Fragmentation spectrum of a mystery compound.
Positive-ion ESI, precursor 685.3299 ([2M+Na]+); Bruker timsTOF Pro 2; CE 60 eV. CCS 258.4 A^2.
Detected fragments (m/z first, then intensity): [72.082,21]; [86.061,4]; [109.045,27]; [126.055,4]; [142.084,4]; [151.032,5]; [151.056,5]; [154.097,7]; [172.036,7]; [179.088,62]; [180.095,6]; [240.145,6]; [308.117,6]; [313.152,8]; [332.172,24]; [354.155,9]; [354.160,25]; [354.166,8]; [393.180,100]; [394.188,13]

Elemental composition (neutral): C18H22FN3O2. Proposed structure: Cc1cc(C)n(CC(=O)NC(c2ccc(F)cc2)C2CCCO2)n1. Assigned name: 2-(3,5-dimethyl-1H-pyrazol-1-yl)-N-[(4-fluorophenyl)(oxolan-2-yl)methyl]acetamide.
